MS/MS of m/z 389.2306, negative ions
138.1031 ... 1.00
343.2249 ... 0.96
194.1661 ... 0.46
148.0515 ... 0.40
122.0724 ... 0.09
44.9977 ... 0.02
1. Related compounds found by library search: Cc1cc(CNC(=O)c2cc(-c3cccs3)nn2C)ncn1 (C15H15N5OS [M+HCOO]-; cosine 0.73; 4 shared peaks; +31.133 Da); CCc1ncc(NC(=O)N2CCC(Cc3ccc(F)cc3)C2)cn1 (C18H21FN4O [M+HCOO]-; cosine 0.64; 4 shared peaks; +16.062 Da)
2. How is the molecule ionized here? [M+HCOO]-
3. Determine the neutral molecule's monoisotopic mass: 344.2325
4. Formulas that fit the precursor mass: C18H28N6O (-0.2 ppm), C20H31F3O (-0.9 ppm), C13H28F4N6 (+3.6 ppm); 10 CHNOPSFCl formulas within 5 ppm
5. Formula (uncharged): C18H28N6O
6. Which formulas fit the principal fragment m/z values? 343.2249 C18H27N6O-; 194.1661 C11H20N3-; 138.1031 C7H12N3-
7. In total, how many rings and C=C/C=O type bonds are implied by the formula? 8
8. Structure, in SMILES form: Cc1nccc(CNC(=O)Nc2cc(C(C)(C)C)nn2C(C)(C)C)n1
9. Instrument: Orbitrap ID-X, MSn scans merged into one pseudo-MS2
10. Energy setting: stepped or merged NCE 15/20/40/60
